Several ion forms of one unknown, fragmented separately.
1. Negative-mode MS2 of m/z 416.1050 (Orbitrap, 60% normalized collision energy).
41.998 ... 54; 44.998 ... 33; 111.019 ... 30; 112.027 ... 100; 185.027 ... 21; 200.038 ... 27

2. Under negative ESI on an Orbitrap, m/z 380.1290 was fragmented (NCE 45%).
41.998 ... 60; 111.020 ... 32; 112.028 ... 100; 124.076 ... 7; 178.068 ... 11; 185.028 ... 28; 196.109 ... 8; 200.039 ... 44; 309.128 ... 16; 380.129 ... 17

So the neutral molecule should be 381.1356 from 416.1050 as [M+Cl]-; 381.1363 from 380.1290 as [M-H]-.
1. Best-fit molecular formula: C17H23N3O5S
2. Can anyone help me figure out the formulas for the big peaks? from the [M-H]- precursor, 200.039 C8H10NO3S-; 185.028 C8H9O3S-; 112.028 C4H4N2O2-; 111.020 C4H3N2O2-; 41.998 CNO-
3. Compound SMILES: COCc1ccccc1S(=O)(=O)N1CCC(C2(C)NC(=O)NC2=O)CC1
